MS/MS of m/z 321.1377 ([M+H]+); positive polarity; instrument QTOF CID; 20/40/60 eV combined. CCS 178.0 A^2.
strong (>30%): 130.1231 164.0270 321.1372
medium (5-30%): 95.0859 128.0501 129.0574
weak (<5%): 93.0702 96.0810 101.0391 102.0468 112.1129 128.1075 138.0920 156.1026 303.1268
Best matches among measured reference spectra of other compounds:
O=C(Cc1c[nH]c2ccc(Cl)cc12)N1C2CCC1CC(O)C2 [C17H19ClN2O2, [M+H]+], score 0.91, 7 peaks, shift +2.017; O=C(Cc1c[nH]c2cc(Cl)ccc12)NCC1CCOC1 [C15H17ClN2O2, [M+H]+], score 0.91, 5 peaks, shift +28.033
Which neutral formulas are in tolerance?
C17H21ClN2O2 (+4.0 ppm), C9H22F2N4O4S (-8.0 ppm), C12H21ClF4N2O (+8.0 ppm), C14H22ClF5 (-8.1 ppm), C18H16N4O2 (+9.7 ppm); 47 CHNOPSFCl formulas within 10 ppm
Q: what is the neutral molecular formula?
C17H21ClN2O2
Elemental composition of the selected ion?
C17H22ClN2O2+
Identify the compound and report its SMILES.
CC1CC(CO)CCN1C(=O)Cc1c[nH]c2ccc(Cl)cc12
